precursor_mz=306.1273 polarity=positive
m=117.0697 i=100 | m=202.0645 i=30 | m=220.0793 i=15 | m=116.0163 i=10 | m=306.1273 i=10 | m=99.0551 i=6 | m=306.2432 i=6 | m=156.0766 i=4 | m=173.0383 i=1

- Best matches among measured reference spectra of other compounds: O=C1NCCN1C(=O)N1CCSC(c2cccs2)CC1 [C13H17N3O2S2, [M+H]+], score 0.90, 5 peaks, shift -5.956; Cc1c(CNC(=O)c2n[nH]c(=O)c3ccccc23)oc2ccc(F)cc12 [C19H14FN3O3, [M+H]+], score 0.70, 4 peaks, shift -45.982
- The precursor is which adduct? [M+H]+
- What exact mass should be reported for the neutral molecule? 305.1198
- Possible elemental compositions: C15H19N3O2S (+0.7 ppm), C11H22ClF2NO4 (-1.7 ppm), C10H20ClN7S (+3.5 ppm); 20 CHNOPSFCl formulas within 5 ppm
- Which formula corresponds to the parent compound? C15H19N3O2S
- Inferred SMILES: O=C1NCCN1C(=O)N1CCSC(c2ccccc2)CC1
- Best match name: 1-(7-phenyl-1,4-thiazepane-4-carbonyl)imidazolidin-2-one
- MS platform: Orbitrap ID-X
- Energy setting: 15% (normalized)
